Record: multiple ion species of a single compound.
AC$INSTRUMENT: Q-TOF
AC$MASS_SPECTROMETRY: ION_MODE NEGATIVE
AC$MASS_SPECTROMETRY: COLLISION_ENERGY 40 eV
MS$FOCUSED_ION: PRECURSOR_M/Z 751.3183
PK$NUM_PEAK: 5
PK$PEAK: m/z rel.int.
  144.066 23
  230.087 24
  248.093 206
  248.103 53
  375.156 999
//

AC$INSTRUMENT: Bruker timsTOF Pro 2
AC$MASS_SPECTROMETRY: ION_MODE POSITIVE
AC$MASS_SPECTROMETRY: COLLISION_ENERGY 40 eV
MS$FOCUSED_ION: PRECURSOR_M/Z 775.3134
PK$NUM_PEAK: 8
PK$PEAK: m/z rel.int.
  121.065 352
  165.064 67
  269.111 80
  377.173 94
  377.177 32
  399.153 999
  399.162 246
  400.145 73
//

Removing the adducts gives 376.1628 from 751.3183 as [2M-H]-; 376.1621 from 775.3134 as [2M+Na]+.
Based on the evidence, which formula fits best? C19H24N2O6. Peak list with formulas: from the [2M+Na]+ precursor, 399.153 C19H24N2NaO6+; 165.064 C6H10N2NaO2+; 121.065 C8H9O+. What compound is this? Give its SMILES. COc1ccc(CN2CC(C(=O)N3CCOC(CC(=O)O)C3)CC2=O)cc1. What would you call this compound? 2-(4-{1-[(4-methoxyphenyl)methyl]-5-oxopyrrolidine-3-carbonyl}morpholin-2-yl)acetic acid.
